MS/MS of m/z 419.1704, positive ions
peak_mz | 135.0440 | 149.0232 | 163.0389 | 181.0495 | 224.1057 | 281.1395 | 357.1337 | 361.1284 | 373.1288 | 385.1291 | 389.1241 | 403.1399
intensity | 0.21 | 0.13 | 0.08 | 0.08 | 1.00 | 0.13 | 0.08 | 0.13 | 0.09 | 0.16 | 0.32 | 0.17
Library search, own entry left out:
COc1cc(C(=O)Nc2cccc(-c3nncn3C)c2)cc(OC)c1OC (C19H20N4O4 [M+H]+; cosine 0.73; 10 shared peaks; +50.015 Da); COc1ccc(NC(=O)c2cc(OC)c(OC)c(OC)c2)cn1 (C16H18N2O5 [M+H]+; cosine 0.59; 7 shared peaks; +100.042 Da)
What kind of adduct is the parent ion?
[M+H]+
Composition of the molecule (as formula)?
C23H22N4O4
Major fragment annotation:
403.1399 C22H19N4O4+, 389.1241 C21H17N4O4+, 385.1291 C22H17N4O3+, 361.1284 C20H17N4O3+, 135.0440 C8H7O2+
Diagnostic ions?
135.0440 = methylenedioxybenzyl or methoxybenzoyl
Structure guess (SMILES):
COc1cc(C(=O)Nc2ccc(-c3cn4ccc(C)nc4n3)cc2)cc(OC)c1OC
Which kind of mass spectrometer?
Orbitrap ID-X
CE:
NCE 60%
